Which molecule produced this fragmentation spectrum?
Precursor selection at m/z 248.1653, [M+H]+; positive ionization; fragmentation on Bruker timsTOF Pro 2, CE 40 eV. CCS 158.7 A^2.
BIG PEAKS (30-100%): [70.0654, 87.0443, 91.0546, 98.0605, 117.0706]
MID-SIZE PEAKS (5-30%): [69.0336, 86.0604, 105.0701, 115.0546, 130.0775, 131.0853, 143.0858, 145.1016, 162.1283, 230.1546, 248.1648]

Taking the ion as [M+H]+, the neutral mass is 248.1653 - 1.0073 = 247.1580 Da.
10 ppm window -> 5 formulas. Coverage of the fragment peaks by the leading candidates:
C8H21N7S +0.4 ppm, 7%
C12H22FNO3 -1.4 ppm, 44%
C15H21NO2 +3.2 ppm, 100%
C10H22ClN5 +6.7 ppm, 7%
C8H18FN7O +9.5 ppm, 44%
Preferred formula C15H21NO2 -- +3.2 ppm, RDBE 6, strongest fragment support.
The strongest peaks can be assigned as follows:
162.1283 C11H16N+, loss of C4H6O2
145.1016 C11H13+, loss of C4H9NO2
117.0706 C9H9+, loss of C6H13NO2
98.0605 C5H8NO+, loss of C10H14O
91.0546 C7H7+, loss of C8H15NO2; benzyl/tropylium
87.0443 C4H7O2+, loss of C11H15N
70.0654 C4H8N+, loss of C11H14O2; pyrrolinium (proline/pyrrolidine immonium)
Bond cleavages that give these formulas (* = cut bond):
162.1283 *N1CCC(Cc2ccccc2)C1
145.1016 *CCC(C*)Cc1ccccc1
91.0546 *Cc1ccccc1
87.0443 *CCCC(=O)O
All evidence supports C15H21NO2 with the connectivity c1(CC2CCN(CCCC(=O)O)C2)ccccc1.
